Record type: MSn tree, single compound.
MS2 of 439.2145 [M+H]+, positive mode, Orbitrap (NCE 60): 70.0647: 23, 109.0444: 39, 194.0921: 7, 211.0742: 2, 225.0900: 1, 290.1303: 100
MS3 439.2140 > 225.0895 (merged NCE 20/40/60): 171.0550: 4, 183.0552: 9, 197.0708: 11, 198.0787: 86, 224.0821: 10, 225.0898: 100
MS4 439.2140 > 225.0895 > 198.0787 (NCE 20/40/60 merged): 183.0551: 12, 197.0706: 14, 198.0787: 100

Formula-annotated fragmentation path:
C24H28FN4O3+ -(C11H17FNO2)-> C13H11N3O+ -(CHN)-> C12H10N2O+
formula: C24H27FN4O3
smiles: O=C(CN1CCC2(CC1)NC(=O)N(Cc1ccc(F)cc1)C2=O)NCCc1ccccc1
